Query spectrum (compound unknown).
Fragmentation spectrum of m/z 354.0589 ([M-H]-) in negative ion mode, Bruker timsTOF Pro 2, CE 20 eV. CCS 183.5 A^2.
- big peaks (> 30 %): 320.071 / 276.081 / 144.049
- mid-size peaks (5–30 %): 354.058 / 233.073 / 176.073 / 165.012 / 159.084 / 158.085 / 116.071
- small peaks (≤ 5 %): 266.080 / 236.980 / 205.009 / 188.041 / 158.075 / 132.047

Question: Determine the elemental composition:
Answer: C14H17N3O4S2
Question: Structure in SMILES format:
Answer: CC(C)C(NC(=O)CSCc1cc(=O)n2ccsc2n1)C(=O)O
